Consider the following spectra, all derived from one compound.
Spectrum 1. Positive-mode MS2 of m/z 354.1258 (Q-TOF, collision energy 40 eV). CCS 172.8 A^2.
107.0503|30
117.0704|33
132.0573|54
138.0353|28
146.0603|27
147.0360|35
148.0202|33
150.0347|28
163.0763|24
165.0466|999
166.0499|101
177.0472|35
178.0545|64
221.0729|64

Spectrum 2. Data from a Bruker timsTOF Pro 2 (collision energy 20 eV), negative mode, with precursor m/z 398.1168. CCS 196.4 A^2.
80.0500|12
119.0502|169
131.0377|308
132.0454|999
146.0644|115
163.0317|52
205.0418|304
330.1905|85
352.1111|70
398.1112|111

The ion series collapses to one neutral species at 353.1185 from 354.1258 as [M+H]+; 353.1186 from 398.1168 as [M+HCOO]-.
Question: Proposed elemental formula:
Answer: C19H16FN3O3
Question: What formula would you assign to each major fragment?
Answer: from the [M+HCOO]- precursor, 352.1111 C19H15FN3O3-; 205.0418 C10H6FN2O2-; 132.0454 C8H6NO-; 131.0377 C8H5NO-; 119.0502 C8H7O-
Question: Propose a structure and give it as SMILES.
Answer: N#CCc1ccc(OCC(O)Cn2cnc3cc(F)ccc3c2=O)cc1
